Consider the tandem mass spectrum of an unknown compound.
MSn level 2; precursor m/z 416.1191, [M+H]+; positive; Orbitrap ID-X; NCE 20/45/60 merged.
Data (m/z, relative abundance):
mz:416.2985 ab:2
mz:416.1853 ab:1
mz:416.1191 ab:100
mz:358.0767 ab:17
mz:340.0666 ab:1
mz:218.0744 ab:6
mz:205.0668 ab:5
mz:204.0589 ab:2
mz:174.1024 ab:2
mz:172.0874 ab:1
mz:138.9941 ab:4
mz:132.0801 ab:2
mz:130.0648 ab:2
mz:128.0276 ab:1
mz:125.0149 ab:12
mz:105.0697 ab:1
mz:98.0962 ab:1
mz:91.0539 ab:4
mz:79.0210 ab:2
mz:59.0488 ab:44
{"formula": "C21H22ClN3O2S", "smiles": "COCCn1c(CCc2ccccc2)nnc1SCC(=O)c1ccc(Cl)cc1"}
